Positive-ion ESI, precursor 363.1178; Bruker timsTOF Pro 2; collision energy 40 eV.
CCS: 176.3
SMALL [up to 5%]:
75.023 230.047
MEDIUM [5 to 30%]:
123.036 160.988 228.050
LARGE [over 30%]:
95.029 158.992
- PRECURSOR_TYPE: [M+H]+
- Assigned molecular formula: C18H19FN2O3S
- Tentative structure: CN(C(=O)C1CCCN1S(=O)(=O)c1ccc(F)cc1)c1ccccc1
